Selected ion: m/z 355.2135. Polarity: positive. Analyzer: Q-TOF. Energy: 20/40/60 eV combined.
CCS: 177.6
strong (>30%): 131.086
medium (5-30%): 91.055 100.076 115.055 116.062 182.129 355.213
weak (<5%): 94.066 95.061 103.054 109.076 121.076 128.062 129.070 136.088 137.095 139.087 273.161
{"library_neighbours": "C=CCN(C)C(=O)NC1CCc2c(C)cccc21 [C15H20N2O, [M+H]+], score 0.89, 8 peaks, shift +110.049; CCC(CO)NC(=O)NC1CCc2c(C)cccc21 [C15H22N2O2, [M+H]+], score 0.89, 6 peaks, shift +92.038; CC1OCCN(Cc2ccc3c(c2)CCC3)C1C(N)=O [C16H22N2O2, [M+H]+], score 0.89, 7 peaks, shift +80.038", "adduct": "[M+H]+", "candidate_formulas": "C12H28ClFN8O (+1.0 ppm), C20H26N4O2 (+1.8 ppm), C16H31FO7 (+2.4 ppm); 41 CHNOPSFCl formulas within 10 ppm", "formula": "C20H26N4O2", "smiles": "Cn1cc(C2(C)CN(C(=O)NCc3ccc(C4CC4)cc3)CCO2)cn1", "name": "N-[(4-cyclopropylphenyl)methyl]-2-methyl-2-(1-methyl-1H-pyrazol-4-yl)morpholine-4-carboxamide"}
